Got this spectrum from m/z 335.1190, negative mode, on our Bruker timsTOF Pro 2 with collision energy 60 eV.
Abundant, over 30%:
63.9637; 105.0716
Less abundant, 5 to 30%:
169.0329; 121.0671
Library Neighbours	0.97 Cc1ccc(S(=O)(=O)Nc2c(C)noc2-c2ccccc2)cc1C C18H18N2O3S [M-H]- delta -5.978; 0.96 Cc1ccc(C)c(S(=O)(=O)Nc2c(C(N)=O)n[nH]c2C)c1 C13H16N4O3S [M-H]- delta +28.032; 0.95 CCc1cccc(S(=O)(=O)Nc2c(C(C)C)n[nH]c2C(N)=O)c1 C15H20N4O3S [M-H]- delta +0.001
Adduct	[M-H]-
Candidate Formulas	C23H16N2O (0.0 ppm), C10H23F3N4OS2 (-0.8 ppm), C15H20N4O3S (+2.0 ppm), C11H22F2O9 (+9.2 ppm); 66 CHNOPSFCl formulas within 10 ppm
Formula	C15H20N4O3S
Smiles	Cc1ccc(C)c(S(=O)(=O)Nc2c(C(C)C)n[nH]c2C(N)=O)c1
